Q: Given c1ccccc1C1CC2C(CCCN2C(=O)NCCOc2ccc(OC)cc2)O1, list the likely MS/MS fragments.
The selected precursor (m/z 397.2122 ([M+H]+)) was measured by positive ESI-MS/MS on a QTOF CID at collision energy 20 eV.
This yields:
tall (> 30 %): 100.0760 [C5H10NO+], 202.1231 [C13H16NO+], 293.1499 [C15H21N2O4+], 397.2123 [C23H29N2O4+] | medium (5–30 %): 124.0759 [C7H10NO+], 169.0974 [C8H13N2O2+], 230.1177 [C14H16NO2+], 273.1602 [C16H21N2O2+]
